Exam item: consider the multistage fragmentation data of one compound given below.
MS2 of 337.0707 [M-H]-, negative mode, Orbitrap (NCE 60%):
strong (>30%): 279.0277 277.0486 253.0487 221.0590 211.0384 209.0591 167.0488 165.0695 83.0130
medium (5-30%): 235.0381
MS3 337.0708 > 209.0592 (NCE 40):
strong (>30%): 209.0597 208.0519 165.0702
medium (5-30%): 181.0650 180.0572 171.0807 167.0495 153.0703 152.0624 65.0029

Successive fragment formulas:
C19H13O6- -(C5H4O4)-> C14H9O2-
Question: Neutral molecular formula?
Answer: C19H14O6
Question: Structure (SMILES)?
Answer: CC(=O)c1c(O)c(C(C)=O)c2oc(=O)cc(-c3ccccc3)c2c1O
